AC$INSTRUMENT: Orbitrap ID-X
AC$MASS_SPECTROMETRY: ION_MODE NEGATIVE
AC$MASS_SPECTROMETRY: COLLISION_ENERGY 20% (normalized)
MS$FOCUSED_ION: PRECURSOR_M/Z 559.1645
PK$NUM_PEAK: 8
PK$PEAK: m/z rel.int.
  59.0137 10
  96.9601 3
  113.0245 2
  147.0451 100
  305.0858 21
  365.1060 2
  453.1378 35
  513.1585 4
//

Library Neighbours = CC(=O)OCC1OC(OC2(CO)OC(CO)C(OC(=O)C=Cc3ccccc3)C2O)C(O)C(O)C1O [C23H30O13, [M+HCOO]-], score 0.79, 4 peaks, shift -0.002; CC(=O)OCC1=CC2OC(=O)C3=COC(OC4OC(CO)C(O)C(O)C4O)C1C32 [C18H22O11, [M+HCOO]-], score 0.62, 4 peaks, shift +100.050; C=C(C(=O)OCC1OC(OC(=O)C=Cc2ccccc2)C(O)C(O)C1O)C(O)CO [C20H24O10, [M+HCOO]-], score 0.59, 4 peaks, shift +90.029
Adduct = [M+HCOO]-
Candidate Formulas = C23H26F4N4O3S (+0.2 ppm), C15H33F2N4O9PS (-2.1 ppm), C20H28ClFN8O3S (-2.9 ppm), C23H30O13 (-4.6 ppm); 236 CHNOPSFCl formulas within 5 ppm
Formula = C23H30O13
Precursor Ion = C24H31O15-
Fragments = 513.1585 C23H29O13-, 453.1378 C21H25O11-, 305.0858 C12H17O9-, 59.0137 C2H3O2-
Neutral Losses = CH2O2 (formic acid from the adduct) to 513.1585
Smiles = CC(=O)OC1C(CO)OC(CO)(OC2OC(COC(=O)C=Cc3ccccc3)C(O)C(O)C2O)C1O
